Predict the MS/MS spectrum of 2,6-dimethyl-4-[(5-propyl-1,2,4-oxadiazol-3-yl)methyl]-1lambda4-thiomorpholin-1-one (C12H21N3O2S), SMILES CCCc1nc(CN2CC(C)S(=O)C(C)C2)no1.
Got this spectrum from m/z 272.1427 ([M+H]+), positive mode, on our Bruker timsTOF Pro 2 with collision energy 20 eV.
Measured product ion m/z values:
ProductMz;I
70.0658;22.9
73.0116;2.1
91.0219;12.8
98.0971;2.4
102.0378;20.9
148.0796;2.6
160.0796;100.0
182.1293;2.0
272.1435;8.9
Collision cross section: 161.0
